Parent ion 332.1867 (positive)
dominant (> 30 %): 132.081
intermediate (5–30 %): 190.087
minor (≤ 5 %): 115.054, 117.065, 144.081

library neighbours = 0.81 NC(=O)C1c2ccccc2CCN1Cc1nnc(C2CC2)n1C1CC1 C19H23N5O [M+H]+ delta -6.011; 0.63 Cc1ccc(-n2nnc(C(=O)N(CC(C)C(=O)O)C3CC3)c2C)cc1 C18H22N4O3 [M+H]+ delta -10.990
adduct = [M+H]+
formula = C19H25NO4
groups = ester, amide, benzene ring
smiles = CCOC(=O)C1(NC(=O)COC2CCCC2)Cc2ccccc2C1
instrument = Bruker timsTOF Pro 2
collision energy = 40 eV
ccs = 177.7
